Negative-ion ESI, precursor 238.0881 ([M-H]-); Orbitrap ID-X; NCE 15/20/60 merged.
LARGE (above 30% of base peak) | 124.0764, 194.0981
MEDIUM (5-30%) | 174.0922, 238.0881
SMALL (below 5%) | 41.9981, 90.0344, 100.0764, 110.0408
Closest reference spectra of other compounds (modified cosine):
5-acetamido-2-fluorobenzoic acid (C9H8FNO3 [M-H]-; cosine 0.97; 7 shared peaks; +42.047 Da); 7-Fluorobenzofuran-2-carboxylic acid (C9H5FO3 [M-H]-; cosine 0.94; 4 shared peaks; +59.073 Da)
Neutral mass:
239.0958
Elemental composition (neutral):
C12H14FNO3
Annotate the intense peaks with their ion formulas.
194.0981 C11H13FNO-; 174.0922 C11H12NO-; 110.0408 C6H5FN-; 100.0764 C5H10NO-
Assigned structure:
CC(C)(C)C(=O)Nc1ccc(F)c(C(=O)O)c1
